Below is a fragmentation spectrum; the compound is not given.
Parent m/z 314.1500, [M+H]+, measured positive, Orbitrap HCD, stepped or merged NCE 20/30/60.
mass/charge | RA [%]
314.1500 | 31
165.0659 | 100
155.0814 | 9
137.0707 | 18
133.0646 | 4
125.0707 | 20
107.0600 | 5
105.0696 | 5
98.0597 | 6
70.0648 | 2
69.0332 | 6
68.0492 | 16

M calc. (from [M+H]+): 314.1500 - 1.0073 = 313.1427 Da
Considering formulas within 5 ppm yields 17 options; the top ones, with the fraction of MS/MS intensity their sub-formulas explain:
C17H19N3O3 +0.3 ppm, 100%
C10H19N9OS -1.9 ppm, 100%
C14H20FN3O4 -3.4 ppm, 100%
Fragment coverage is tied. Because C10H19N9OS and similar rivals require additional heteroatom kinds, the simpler C17H19N3O3 is chosen (+0.3 ppm; RDBE 10).
Fragment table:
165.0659 C8H9N2O2+, loss of C9H11NO
137.0707 C7H9N2O+, loss of C10H11NO2
125.0707 C6H9N2O+, loss of C11H11NO2
107.0600 C6H7N2+, loss of C11H13NO3
98.0597 C5H8NO+, loss of C12H12N2O2
69.0332 C4H5O+, loss of C13H15N3O2
68.0492 C4H6N+, loss of C13H14N2O3
Fragments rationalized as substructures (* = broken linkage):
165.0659 *C(=O)Cn1cnc(C)c(C)c1=O
137.0707 *Cn1cnc(C)c(C)c1=O
125.0707 *n1cnc(C)c(C)c1=O
Conclusion: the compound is c1(C)c(C)ncn(CC(=O)NCC2COc3ccccc32)c1=O, formula C17H19N3O3.
